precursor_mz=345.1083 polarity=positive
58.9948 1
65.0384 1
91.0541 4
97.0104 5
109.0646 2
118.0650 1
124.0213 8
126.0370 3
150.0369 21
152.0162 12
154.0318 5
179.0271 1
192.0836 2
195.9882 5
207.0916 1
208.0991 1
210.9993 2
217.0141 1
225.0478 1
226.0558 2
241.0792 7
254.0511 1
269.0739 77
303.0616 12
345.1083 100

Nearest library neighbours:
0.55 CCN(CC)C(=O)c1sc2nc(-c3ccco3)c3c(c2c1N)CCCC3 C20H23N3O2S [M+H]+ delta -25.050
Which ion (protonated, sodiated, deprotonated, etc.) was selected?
[M+H]+
Which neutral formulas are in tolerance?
C18H20N2OS2 (-2.0 ppm), C20H15F3O2 (-4.0 ppm), C11H25N2O4PS2 (+4.9 ppm); 47 CHNOPSFCl formulas within 5 ppm
Anyone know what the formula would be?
C18H20N2OS2
Elucidated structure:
c1ccc(-n2c(SCCC)nc3sc(C)c(C)c3c2=O)cc1C
MS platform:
Orbitrap ID-X
Energy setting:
stepped or merged NCE 20/45/60
